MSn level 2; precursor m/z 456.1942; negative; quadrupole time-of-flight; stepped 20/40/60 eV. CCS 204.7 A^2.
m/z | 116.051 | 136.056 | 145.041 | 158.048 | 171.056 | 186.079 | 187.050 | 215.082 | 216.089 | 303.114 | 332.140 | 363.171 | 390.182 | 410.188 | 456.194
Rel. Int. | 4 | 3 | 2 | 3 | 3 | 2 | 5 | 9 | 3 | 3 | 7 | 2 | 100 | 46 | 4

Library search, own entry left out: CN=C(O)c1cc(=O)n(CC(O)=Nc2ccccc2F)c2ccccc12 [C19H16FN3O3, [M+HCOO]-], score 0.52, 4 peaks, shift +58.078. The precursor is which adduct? [M+HCOO]-. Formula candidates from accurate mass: C23H26FN3O3 (+0.4 ppm), C10H25F4N9O4 (-1.4 ppm), C18H29F4N3OS (-1.8 ppm), C13H27ClF5N7 (+5.7 ppm), C21H25F4N3O (+6.4 ppm); 92 CHNOPSFCl formulas within 10 ppm. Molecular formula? C23H26FN3O3. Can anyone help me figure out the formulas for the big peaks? 410.188 C23H25FN3O3-; 390.182 C23H24N3O3-; 332.140 C20H18N3O2-; 215.082 C12H11N2O2-; 187.050 C10H7N2O2-. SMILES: O=C(NC1CC1)c1cccc(CNC(=O)C(c2ccccc2F)N2CCOCC2)c1.
